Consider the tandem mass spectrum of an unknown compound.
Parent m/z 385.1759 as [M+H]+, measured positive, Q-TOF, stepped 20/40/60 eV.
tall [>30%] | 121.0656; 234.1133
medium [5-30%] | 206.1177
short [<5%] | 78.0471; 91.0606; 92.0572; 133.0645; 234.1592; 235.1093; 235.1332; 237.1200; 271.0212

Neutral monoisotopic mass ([M+H]+): 385.1759 - 1.0073 = 384.1686 Da
Of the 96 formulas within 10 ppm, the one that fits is C21H24N2O5 (+0.3 ppm, RDBE 11).
Annotated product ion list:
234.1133 C13H16NO3+, loss of C8H9NO2
206.1177 C12H16NO2+, loss of C9H9NO3
121.0656 C8H9O+, loss of C13H16N2O4; methoxybenzyl
Assign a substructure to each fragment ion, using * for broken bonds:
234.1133 *C(=O)CN(CC)C(=O)Cc1ccc(OC)cc1
206.1177 *CN(CC)C(=O)Cc1ccc(OC)cc1
121.0656 *Cc1ccc(OC)cc1
The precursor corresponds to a C21H24N2O5 species with structure CCN(CC(=O)Nc1ccc2c(c1)OCCO2)C(=O)Cc1ccc(OC)cc1.
